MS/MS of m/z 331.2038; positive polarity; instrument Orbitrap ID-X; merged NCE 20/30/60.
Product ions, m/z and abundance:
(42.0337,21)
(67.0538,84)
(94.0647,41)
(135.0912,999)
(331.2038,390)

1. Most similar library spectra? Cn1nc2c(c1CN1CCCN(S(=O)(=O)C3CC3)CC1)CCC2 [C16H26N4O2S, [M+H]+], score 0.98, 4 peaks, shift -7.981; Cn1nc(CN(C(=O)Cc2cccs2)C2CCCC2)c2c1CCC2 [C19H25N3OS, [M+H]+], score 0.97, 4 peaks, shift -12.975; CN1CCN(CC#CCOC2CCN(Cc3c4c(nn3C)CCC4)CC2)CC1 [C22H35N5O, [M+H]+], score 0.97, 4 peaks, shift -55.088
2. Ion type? [M+H]+
3. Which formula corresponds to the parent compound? C17H23FN6
4. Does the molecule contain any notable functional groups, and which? tertiary amine, piperazine, pyrazole, pyrimidine, aryl fluoride
5. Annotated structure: Cc1ncnc(N2CCN(Cc3c4c(nn3C)CCC4)CC2)c1F
